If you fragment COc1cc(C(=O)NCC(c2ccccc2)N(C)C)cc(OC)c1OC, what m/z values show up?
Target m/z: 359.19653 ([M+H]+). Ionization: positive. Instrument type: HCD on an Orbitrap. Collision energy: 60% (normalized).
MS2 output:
MINOR (<5%):
81.06967 / 122.03619 / 185.08081 / 81.03329 / 96.05698 / 154.06255 / 95.04885
INTERMEDIATE (5-30%):
152.04672 / 139.07523 / 167.07030 / 124.05177 / 79.05410 / 109.06463
DOMINANT (>30%):
195.06522
